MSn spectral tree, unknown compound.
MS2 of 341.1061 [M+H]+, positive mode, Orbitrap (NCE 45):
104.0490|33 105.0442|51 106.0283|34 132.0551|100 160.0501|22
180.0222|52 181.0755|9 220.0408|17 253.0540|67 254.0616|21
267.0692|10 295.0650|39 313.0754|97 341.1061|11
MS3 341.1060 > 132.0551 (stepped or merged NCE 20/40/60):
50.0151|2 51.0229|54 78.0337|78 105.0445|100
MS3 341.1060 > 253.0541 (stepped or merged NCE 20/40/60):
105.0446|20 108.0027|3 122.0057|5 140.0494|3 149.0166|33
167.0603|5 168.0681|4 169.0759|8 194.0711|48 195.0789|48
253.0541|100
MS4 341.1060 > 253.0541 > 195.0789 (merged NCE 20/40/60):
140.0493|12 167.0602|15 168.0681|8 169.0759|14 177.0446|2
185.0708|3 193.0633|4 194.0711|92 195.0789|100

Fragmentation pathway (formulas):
C17H17N4O2S+ -(C4H8O2)-> C13H9N4S+
FORMULA: C17H16N4O2S
SMILES: CCOC(=O)CSc1nnc(-c2cccnc2)n1-c1ccccc1
